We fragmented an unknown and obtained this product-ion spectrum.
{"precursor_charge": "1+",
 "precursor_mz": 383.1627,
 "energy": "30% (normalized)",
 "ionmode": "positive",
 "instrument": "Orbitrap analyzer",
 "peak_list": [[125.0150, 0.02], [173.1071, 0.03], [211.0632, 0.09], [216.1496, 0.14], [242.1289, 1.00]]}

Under [M+H]+, neutral M equals 383.1627 - 1.0073 = 382.1554 Da.
Accurate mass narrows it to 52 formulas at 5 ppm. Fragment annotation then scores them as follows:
C19H19FN6O2 +0.2 ppm, 100%
C20H23N4O2P -1.1 ppm, 100%
C21H23ClN4O -1.6 ppm, 100%
C16H20F2N6O3 -2.8 ppm, 100%
Coverage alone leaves C21H23ClN4O and C19H19FN6O2 tied. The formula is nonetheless C21H23ClN4O (-1.6 ppm, RDBE 12).
What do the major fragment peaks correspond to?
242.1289 C14H16N3O+, loss of C7H8ClN
216.1496 C13H18N3+, loss of C8H6ClNO
211.0632 C10H12ClN2O+, loss of C11H12N2
For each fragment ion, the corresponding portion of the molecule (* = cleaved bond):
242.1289 *C(=O)NCCn1nc(C)c(-c2ccccc2)c1C
216.1496 *NCCn1nc(C)c(-c2ccccc2)c1C
211.0632 *CCNC(=O)NCc1ccc(Cl)cc1
Candidate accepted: Cc1nn(CCNC(=O)NCc2ccc(Cl)cc2)c(C)c1-c1ccccc1, C21H23ClN4O.
